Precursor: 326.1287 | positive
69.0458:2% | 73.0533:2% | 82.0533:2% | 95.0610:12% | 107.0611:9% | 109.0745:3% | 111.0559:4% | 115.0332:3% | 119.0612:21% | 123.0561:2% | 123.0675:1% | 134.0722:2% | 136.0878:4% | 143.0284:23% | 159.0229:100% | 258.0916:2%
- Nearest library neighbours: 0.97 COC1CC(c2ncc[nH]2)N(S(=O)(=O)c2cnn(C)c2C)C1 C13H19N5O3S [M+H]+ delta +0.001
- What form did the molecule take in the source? [M+H]+
- Which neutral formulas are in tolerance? C13H19N5O3S (+1.7 ppm), C8H14F3N9O2 (-2.6 ppm), C9H18F2N7O2P (-4.1 ppm), C15H17F2N3O3 (-7.3 ppm); 45 CHNOPSFCl formulas within 10 ppm
- what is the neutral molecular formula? C13H19N5O3S
- Structural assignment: COC1CC(c2ncc[nH]2)N(S(=O)(=O)c2cn(C)nc2C)C1
- Which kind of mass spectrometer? Bruker timsTOF Pro 2
- Which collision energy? 40 eV
- CCS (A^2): 169.7
